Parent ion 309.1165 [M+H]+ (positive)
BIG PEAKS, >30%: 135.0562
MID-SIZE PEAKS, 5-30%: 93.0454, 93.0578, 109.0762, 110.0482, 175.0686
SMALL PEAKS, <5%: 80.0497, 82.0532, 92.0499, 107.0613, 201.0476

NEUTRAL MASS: 308.1085
FORMULA: C14H14F2N4O2
PRECURSOR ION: C14H15F2N4O2+
RDBE: 9
GROUPS: urea, pyridine
SMILES: C(=O)(NCc1ccncc1)Nc1cccc(OCC(F)F)n1
NAME: 3-[6-(2,2-difluoroethoxy)pyridin-2-yl]-1-[(pyridin-4-yl)methyl]urea
INSTRUMENT: Bruker timsTOF Pro 2
COLLISION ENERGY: 40 eV
CCS: 171.3
